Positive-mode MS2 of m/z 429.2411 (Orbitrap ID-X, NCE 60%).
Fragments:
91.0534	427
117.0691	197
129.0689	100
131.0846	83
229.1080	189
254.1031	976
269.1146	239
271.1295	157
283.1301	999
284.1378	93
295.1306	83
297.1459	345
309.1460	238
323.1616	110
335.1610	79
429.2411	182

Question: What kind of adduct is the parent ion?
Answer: [M+H]+
Question: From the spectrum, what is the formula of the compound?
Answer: C25H28N6O
Question: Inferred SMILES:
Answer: COc1ccc(Nc2nc(N3CCC(Cc4ccccc4)CC3)nc3c2cnn3C)cc1
